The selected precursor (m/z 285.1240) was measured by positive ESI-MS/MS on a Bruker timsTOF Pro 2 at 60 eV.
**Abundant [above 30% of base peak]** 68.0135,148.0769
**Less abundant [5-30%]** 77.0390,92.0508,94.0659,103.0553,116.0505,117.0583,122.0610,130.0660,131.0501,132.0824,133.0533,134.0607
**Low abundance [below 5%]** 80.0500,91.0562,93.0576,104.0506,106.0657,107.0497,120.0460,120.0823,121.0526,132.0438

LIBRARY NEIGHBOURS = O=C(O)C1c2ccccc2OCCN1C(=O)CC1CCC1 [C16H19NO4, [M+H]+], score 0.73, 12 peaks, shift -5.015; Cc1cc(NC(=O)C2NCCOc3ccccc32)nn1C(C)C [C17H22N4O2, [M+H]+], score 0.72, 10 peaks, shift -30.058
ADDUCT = [M+H-NH3]+
NEUTRAL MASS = 301.1426
CANDIDATE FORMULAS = C10H25Cl2N5O (-1.1 ppm), C16H19N3O3 (+2.1 ppm), C11H25FNO5P (-7.2 ppm); 31 CHNOPSFCl formulas within 10 ppm
FORMULA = C16H19N3O3
PRECURSOR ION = C16H17N2O3+
FRAGMENTS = 148.0769 C9H10NO+, 131.0501 C9H7O+, 68.0135 C3H2NO+
SMILES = CC(C)(N)c1cc(C(=O)N2CCCc3cccc(O)c32)on1
